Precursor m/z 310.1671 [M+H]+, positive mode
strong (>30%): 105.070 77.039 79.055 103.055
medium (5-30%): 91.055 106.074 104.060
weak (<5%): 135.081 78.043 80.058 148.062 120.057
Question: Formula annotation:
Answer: C17H19N5O
Question: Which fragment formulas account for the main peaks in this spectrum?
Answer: 105.070 C8H9+, 103.055 C8H7+, 91.055 C7H7+, 79.055 C6H7+, 77.039 C6H5+
Question: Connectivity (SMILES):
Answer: COc1cccc(CNc2ncnc3c2ncn3C2CC2)c1C
Question: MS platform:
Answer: Bruker timsTOF Pro 2
Question: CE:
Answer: 60 eV
Question: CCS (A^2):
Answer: 173.6
